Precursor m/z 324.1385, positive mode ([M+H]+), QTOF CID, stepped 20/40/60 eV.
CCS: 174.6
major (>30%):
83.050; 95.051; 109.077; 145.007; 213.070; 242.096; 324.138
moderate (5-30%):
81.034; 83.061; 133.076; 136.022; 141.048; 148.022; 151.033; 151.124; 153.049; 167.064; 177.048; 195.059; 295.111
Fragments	242.096 C10H16N3O2S+, 213.070 C9H13N2O2S+, 145.007 C4H5N2O2S+, 109.077 C6H9N2+, 83.050 C5H7O+
Formula	C15H21N3O3S
Groups	sulfonamide; furan; pyrazole
Smiles	Cn1cc(S(=O)(=O)NCCc2ccco2)c(C2CCCC2)n1
